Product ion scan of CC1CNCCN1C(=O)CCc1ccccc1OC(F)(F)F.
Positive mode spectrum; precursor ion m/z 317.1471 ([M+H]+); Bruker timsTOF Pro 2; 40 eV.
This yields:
[77.039, 4] [84.082, 15]
[99.092, 4] [101.108, 100]
[103.055, 47] [109.045, 16]
[123.061, 21] [149.040, 8]
[169.047, 6] [175.037, 21]
[189.053, 47] [260.090, 5]
[300.122, 3]
CCS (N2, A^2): 165.9
